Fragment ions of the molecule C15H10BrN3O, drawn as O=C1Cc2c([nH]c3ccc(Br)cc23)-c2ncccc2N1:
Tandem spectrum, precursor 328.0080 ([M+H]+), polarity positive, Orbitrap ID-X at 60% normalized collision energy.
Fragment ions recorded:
abundant: 220.0873 [C14H10N3+]
less abundant: 221.0951 [C14H11N3+], 248.0823 [C15H10N3O+]
low abundance: 249.0900 [C15H11N3O+], 300.0134 [C14H11BrN3+]
